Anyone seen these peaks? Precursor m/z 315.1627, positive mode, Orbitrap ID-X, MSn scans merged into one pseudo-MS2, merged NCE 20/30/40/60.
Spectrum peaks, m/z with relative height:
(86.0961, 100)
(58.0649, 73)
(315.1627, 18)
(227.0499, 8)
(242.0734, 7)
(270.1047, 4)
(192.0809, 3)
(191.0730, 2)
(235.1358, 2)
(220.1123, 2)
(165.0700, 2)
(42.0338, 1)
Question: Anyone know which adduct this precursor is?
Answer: [M+H]+
Question: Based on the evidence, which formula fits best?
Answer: C19H23ClN2
Question: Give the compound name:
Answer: clomipramine
Question: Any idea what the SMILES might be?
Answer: CN(C)CCCN1c2ccccc2CCc2ccc(Cl)cc21
